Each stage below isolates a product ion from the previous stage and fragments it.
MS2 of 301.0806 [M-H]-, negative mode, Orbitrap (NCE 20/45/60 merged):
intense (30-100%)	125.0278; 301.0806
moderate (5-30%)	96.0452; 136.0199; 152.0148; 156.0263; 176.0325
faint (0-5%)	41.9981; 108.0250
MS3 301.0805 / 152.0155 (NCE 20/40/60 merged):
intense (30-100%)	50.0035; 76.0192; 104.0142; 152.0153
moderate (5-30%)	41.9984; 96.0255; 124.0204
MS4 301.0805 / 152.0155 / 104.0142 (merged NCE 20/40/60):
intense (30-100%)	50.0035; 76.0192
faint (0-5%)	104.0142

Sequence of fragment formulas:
C13H12F3N2O3-, minus C6H9F2NO gives C7H3FNO2-, minus CHFO gives C6H2NO-
Q: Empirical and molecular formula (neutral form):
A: C13H13F3N2O3
Q: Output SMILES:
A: O=C1CCCC(C(=O)Nc2ccc(OC(F)F)c(F)c2)N1
